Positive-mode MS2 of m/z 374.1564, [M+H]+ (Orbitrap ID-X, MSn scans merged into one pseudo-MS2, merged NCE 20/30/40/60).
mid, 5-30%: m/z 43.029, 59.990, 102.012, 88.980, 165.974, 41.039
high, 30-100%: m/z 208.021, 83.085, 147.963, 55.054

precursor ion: C16H28N3O3S2+
formula: C16H27N3O3S2
groups: amide, sulfone
smiles: C1CC(CCCC)CCC1C(=O)Nc1nnc(S(=O)(=O)CCC)s1
name: 4-butyl-N-[5-(propylsulfonyl)-1,3,4-thiadiazol-2-yl]cyclohexanecarboxamide
